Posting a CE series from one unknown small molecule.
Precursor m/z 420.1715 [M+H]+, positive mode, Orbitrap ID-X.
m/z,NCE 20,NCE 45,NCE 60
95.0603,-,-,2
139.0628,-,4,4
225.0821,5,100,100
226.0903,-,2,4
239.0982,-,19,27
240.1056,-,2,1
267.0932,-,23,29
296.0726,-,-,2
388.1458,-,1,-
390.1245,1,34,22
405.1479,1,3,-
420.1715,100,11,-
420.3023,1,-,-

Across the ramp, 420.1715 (C24H23FN3O3+) is the base peak at the low end and 225.0821 (C14H10FN2+) at the high end.
{"fragments": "390.1245 C22H17FN3O3+, 267.0932 C16H12FN2O+, 239.0982 C15H12FN2+, 225.0821 C14H10FN2+", "formula": "C24H22FN3O3", "smiles": "COc1ccc(OC)c(NC(=O)CCc2c(-c3ccc(F)cc3)nc3ccccn23)c1"}
